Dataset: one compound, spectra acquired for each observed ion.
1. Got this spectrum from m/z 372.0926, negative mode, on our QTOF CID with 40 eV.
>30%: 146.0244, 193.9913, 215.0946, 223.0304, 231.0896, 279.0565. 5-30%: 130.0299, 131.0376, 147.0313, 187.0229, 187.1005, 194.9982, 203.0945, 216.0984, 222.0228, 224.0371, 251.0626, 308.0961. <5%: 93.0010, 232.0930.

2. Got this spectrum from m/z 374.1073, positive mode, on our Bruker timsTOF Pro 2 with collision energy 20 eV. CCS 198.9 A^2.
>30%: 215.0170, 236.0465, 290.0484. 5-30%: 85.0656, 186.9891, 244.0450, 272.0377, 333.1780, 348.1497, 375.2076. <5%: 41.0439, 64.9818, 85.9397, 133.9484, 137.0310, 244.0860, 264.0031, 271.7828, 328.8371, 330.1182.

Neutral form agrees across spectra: 373.0999 from 372.0926 as [M-H]-, 373.1000 from 374.1073 as [M+H]+.
Q: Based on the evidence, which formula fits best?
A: C16H20FNO6S
Q: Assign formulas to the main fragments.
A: from the [M+H]+ precursor, 290.0484 C14H12NO4S+; 272.0377 C14H10NO3S+; 244.0450 C10H11FNO3S+; 215.0170 C9H8FO3S+; 85.0656 C5H9O+
Q: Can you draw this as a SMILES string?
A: CCS(=O)(=O)c1ccc(F)c(C(=O)N(CC(=O)O)C2CCOCC2)c1
